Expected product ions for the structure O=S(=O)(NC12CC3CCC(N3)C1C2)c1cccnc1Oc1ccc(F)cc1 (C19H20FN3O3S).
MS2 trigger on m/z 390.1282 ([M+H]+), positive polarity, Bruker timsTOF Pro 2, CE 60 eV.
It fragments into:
strong (>30%): 188.051 133.045 160.056
medium (5-30%): 94.065 252.013 80.050 98.006 82.065 140.050 77.039 126.001 120.081 106.066 68.050 96.081 79.054 105.070 70.065
weak (<5%): 93.057 122.097
Collision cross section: 193.0
